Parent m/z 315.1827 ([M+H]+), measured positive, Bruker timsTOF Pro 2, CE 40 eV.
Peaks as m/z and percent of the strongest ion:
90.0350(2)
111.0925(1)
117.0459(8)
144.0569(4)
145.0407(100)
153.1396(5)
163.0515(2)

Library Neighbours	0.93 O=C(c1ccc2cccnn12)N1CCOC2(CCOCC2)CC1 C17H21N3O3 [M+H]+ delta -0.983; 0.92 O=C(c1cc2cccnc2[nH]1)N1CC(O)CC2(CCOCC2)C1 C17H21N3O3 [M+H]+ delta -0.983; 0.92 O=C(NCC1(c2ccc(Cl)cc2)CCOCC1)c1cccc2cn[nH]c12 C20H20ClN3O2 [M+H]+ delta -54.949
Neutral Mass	314.1743
Candidate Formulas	C14H23FN4O3 (0.0 ppm), C17H22N4O2 (+3.7 ppm), C14H26N4O2S (-7.1 ppm), C12H20F2N8 (-7.9 ppm); 26 CHNOPSFCl formulas within 10 ppm
Formula	C17H22N4O2
Precursor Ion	C17H23N4O2+
Smiles	CCCNC(=O)C1CCCN(C(=O)c2cn3ccccc3n2)C1
